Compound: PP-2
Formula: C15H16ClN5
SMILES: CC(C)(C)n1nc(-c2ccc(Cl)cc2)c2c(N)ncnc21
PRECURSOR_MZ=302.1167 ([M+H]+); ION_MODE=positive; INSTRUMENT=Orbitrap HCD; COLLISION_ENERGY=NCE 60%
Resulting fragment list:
174.011 11
183.079 9
193.051 6 C11H5N4+
204.033 12
211.062 9
219.044 14
229.028 39 C11H6ClN4+
246.054 100 C11H9ClN5+
